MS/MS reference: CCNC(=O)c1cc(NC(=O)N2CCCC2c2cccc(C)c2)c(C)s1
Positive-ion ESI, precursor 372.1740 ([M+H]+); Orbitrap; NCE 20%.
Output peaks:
119.0488 : 96
145.1011 : 30
162.1276 : 21
185.0739 : 44
188.1067 : 62
211.0538 : 11
301.1374 : 18
327.1158 : 13
372.1737 : 100
